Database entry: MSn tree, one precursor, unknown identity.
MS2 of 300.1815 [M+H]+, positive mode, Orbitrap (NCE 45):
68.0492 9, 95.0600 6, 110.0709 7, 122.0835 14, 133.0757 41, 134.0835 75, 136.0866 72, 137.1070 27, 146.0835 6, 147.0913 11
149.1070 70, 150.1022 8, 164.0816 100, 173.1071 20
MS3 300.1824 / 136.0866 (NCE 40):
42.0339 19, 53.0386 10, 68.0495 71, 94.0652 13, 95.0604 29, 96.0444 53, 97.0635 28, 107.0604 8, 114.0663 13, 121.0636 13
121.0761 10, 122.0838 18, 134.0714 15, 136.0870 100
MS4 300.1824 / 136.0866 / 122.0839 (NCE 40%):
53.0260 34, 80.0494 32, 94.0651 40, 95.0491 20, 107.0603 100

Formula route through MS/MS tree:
C16H22N5O+, minus C9H12N2O gives C7H10N3+, minus N gives C7H10N2+
Assigned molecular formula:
C16H21N5O
Structure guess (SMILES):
Cc1nc2n(n1)CC(C(=O)Nc1ccccc1N(C)C)CC2
